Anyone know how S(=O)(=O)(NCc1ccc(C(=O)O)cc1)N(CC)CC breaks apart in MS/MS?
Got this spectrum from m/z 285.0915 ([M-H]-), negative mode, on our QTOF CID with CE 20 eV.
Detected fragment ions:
123.023=2 "C2H7N2O2S-"
136.044=5 "C4H10NO2S-"
151.055=100
241.101=39 "C11H17N2O2S-"
285.091=47 "C12H17N2O4S-"
Ion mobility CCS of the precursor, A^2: 191.3
